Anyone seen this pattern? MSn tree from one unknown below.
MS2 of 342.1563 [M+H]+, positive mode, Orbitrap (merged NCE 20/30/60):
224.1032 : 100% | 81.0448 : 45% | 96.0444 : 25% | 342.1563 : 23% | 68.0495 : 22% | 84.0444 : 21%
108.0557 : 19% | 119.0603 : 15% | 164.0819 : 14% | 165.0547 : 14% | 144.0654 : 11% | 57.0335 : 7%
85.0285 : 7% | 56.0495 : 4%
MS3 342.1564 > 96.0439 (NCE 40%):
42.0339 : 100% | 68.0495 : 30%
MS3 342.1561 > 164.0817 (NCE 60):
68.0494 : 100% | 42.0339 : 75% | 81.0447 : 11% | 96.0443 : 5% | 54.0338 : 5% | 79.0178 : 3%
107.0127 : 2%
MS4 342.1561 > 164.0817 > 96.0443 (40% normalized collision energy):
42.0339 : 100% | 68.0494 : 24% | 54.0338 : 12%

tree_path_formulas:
C17H20N5O3+ -(C12H14N4O2)-> C5H6NO+
C17H20N5O3+ -(C9H10N2O2)-> C8H10N3O+ -(C3H4N2)-> C5H6NO+
{"formula": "C17H19N5O3", "smiles": "COC(=O)C(C)(Cn1cnc2ccccc21)NC(=O)Cn1cccn1"}
